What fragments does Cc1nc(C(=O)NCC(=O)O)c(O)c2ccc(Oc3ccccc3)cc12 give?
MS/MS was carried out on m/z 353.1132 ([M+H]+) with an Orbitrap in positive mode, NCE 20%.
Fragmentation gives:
296.0915,100
353.1128,31 = C19H17N2O5+
252.1015,21 = C16H14NO2+
307.1076,7 = C18H15N2O3+
268.0962,5
278.0818,2 = C17H12NO3+
